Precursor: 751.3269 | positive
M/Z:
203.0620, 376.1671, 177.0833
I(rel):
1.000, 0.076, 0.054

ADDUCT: [2M+H]+
FORMULA: C19H22FN3O4
FRAGMENTS: 376.1671 C19H23FN3O4+
INSTRUMENT: Bruker timsTOF Pro 2
COLLISION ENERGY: 60 eV
CCS: 262.4
